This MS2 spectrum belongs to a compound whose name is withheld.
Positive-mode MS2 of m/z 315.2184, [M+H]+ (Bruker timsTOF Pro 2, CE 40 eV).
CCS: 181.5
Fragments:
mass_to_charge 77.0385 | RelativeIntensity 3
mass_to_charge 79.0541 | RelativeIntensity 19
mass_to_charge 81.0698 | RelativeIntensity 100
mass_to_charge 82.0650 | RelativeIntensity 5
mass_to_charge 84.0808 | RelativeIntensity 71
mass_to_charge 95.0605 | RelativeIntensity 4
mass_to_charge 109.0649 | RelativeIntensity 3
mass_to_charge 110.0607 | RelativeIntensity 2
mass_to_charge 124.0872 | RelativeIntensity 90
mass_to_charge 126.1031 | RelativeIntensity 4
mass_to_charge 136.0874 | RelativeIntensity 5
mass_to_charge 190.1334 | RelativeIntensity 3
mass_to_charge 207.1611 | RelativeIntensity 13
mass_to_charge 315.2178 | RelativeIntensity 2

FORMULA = C18H26N4O
RDBE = 8
SMILES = Cc1ccc(N(C)C2CCN(C(=O)C3CC=CCC3)CC2)nn1
NAME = N-[1-(cyclohex-3-ene-1-carbonyl)piperidin-4-yl]-N,6-dimethylpyridazin-3-amine
